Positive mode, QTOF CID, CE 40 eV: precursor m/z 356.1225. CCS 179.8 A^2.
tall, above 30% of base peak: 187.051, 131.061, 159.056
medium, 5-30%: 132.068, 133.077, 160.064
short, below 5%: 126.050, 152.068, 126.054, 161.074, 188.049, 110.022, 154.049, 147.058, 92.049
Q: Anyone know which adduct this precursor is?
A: [M+H]+
Q: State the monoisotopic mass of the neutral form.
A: 355.1144
Q: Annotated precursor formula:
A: C16H17F3N3O3+
Q: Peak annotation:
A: 159.056 C9H7N2O+; 152.068 C6H9F3N+; 132.068 C8H8N2+
Q: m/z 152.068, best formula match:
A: C6H9F3N+
Q: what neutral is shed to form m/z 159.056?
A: C7H10F3NO2
Q: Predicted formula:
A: C16H16F3N3O3
Q: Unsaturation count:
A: 9
Q: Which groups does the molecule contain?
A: amide; benzene ring; trifluoromethyl
Q: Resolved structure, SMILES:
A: O=C(Cn1c(=O)cnc2ccccc21)N(CC(F)(F)F)C1CCOC1
